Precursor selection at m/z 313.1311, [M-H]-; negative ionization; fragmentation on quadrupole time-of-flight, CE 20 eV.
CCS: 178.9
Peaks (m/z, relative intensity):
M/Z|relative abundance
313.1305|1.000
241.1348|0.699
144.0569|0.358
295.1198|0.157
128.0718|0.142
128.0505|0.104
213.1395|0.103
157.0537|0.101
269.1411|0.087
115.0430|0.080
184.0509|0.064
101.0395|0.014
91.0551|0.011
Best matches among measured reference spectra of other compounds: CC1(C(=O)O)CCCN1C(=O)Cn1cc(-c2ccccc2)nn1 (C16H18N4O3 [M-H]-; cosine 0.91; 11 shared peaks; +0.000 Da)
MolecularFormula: C16H18N4O3
SMILES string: O=C(O)C1CCCCN1C(=O)Cn1cc(-c2ccccc2)nn1
